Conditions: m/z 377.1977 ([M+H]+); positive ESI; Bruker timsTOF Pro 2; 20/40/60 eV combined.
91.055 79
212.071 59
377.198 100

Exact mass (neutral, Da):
376.1899
Possible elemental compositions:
C13H26FN8O2P (+1.0 ppm), C22H24N4O2 (+1.3 ppm), C11H26F2N6O6 (+5.9 ppm), C14H31F2N2O5P (-9.1 ppm); 71 CHNOPSFCl formulas within 10 ppm
Empirical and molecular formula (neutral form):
C22H24N4O2
Q: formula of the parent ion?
C22H25N4O2+
For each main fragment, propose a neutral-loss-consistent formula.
212.071 C13H10NO2+, 91.055 C7H7+
Assigned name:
1-benzyl-3-{3-[(1-methyl-1H-pyrazol-4-yl)methyl]pyrrolidine-1-carbonyl}-1,2-dihydropyridin-2-one
Report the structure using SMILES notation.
Cn1cc(CC2CCN(C(=O)c3cccn(Cc4ccccc4)c3=O)C2)cn1
